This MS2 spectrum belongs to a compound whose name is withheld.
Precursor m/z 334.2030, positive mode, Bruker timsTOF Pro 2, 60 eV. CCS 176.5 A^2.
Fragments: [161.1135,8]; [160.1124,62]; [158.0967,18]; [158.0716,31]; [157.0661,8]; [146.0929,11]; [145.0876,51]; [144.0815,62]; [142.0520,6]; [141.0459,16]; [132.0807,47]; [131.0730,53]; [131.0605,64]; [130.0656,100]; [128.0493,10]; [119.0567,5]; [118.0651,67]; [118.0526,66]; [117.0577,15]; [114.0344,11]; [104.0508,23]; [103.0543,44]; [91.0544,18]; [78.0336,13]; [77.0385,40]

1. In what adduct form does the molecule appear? [M+H]+
2. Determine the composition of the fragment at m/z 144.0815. C10H10N+
3. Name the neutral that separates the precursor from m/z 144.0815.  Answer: C10H14N4
4. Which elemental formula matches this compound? C20H23N5
5. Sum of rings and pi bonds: 12
6. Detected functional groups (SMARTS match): secondary amine, aniline nitrogen, benzene ring, pyridine, pyrazole
7. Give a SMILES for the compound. CN1CC(CNCc2c[nH]nc2-c2cccnc2)Cc2ccccc21
